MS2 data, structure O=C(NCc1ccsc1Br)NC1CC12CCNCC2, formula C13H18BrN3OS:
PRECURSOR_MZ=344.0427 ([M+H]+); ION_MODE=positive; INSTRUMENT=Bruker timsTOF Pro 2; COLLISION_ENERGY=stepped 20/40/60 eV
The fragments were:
m/z 81.071(7) "C6H9+" / 82.066(8) "C5H8N+" / 93.071(5) "C7H9+" / 94.066(5) "C6H8N+" / 95.074(5) "C6H9N+" / 96.004(4) "C5H4S+" / 98.097(6) "C6H12N+" / 110.097(76) "C7H12N+" / 127.123(19) "C7H15N2+" / 153.103(13) "C8H13N2O+" / 174.922(42) "C5H4BrS+" / 344.043(100) "C13H19BrN3OS+".
Collision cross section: 167.9
